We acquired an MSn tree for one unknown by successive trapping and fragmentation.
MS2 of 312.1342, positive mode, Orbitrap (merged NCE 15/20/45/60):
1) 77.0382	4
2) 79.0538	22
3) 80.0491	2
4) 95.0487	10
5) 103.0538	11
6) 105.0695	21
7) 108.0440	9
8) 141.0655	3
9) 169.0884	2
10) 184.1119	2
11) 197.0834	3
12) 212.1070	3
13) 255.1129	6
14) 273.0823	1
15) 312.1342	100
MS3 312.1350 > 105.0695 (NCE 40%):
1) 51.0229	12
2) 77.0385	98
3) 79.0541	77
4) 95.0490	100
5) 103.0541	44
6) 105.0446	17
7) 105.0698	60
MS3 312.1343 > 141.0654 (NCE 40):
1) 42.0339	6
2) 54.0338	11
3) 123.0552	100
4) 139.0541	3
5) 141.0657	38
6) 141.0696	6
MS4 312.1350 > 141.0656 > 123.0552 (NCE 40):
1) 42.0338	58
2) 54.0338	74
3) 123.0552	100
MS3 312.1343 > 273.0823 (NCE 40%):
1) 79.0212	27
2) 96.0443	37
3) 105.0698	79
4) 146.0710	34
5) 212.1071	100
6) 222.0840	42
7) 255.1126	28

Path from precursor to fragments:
C17H18N3O3+ -(C9H9N3O3)-> C8H9+
Question: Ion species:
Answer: [M+H]+
Question: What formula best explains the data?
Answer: C17H17N3O3
Question: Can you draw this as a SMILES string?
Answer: Cc1ccc(C)c(Oc2ccc(CN3C(=O)CNC3=O)cn2)c1
